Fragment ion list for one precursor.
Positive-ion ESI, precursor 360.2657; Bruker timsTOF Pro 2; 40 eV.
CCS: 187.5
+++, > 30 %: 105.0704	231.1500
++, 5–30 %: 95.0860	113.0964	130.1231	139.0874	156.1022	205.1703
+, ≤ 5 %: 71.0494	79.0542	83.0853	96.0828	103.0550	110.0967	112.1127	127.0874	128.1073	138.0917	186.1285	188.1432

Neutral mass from [M+H]+: 360.2657 - 1.0073 = 359.2584 Da.
The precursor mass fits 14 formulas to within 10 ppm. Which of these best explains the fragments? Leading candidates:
C21H33N3O2 +3.2 ppm, 99%
C11H31F2N9O2 +4.3 ppm, 54%
C16H34ClN7 +5.6 ppm, 52%
Chosen: C21H33N3O2. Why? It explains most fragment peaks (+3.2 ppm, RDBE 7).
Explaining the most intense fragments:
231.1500 C14H19N2O+, loss of C7H15NO
156.1022 C8H14NO2+, loss of C13H20N2
139.0874 C7H11N2O+, loss of C14H23NO
130.1231 C7H16NO+, loss of C14H18N2O
105.0704 C8H9+, loss of C13H25N3O2
ID: C1CCC(CC)(CO)N1C(=O)NCC1CCN(CCc2ccccc2)C1  FORMULA: C21H33N3O2
